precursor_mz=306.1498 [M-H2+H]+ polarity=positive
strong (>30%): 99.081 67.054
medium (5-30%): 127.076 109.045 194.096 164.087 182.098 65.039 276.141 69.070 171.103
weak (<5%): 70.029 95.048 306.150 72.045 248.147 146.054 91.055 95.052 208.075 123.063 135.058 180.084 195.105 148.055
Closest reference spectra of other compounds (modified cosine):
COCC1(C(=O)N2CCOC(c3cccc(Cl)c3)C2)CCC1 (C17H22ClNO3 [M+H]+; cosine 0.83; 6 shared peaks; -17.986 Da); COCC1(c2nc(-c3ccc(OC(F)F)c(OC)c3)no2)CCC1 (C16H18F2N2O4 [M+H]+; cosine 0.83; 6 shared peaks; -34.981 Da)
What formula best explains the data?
C17H22FNO3
The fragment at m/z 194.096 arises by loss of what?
C3H9FO3
Identify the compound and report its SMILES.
COCC1(C(=O)N2CCOC(c3ccccc3F)C2)CCC1
Substance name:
2-(2-fluorophenyl)-4-[1-(methoxymethyl)cyclobutanecarbonyl]morpholine
MS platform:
Bruker timsTOF Pro 2
CE:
20/40/60 eV combined
Collision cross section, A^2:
166.1
